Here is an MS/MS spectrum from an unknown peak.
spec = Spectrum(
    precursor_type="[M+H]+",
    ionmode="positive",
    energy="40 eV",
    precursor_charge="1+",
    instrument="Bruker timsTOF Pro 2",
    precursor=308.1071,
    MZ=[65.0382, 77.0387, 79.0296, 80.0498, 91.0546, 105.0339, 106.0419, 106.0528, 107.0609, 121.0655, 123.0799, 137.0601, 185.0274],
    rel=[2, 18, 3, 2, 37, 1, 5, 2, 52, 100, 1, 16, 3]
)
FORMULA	C14H17N3O3S
SMILES	C(C)(NS(=O)(=O)c1ccc(OC)cc1C)c1cnccn1
